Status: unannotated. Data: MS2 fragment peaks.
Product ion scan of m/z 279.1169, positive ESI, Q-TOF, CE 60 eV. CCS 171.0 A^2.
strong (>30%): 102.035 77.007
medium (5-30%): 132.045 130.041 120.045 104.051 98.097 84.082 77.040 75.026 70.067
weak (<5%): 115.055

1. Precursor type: [M+H]+
2. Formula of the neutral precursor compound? C14H18N2O2S
3. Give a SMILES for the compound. N#Cc1ccc(OCCCN2CCS(=O)CC2)cc1
